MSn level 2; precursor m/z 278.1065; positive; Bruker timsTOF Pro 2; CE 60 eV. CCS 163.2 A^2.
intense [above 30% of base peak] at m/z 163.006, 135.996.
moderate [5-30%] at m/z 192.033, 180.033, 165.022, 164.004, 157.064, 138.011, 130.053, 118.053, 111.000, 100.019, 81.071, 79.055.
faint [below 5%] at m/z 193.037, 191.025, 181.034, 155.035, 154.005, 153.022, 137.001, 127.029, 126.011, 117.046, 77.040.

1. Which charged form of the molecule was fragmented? [M+H]+
2. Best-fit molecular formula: C14H16ClN3O
3. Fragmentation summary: 192.033 C9H7ClN3+; 180.033 C8H7ClN3+; 165.022 C8H6ClN2+; 163.006 C8H4ClN2+; 79.055 C6H7+
4. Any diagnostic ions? 77.040 = phenyl
5. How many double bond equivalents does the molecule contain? 8
6. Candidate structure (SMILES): Clc1ccc2c(NC3CCCOCC3)ncnc2c1
